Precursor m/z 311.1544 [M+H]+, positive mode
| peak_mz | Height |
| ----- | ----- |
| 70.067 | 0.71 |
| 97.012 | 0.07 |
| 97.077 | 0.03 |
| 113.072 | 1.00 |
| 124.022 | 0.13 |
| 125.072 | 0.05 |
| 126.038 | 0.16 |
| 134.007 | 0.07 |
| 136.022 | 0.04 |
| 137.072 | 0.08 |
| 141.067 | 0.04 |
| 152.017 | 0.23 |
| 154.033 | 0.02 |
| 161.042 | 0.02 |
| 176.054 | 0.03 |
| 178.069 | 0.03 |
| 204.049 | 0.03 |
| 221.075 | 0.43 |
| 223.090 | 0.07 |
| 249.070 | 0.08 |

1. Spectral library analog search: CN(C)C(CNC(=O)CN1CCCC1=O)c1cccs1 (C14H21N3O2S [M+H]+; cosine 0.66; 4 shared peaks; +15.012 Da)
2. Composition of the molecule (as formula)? C14H22N4O2S
3. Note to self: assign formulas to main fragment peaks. 221.075 C11H13N2OS+; 113.072 C5H9N2O+; 70.067 C4H8N+
4. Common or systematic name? N1-[2-(dimethylamino)-2-(thiophen-2-yl)ethyl]pyrrolidine-1,2-dicarboxamide
5. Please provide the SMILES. CN(C)C(CNC(=O)N1CCCC1C(N)=O)c1cccs1
6. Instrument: Bruker timsTOF Pro 2
7. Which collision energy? 40 eV
8. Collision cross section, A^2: 167.1
